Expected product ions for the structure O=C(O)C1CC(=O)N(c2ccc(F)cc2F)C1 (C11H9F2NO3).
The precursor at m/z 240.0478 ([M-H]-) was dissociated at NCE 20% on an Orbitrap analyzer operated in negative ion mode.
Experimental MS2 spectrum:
99.0086 100 C4H3O3-
128.0313 5 C6H4F2N-
176.0511 95 C10H7FNO-
190.0304 3 C10H5FNO2-
196.0574 22 C10H8F2NO-
210.0365 7 C10H6F2NO2-
240.0469 38 C11H8F2NO3-
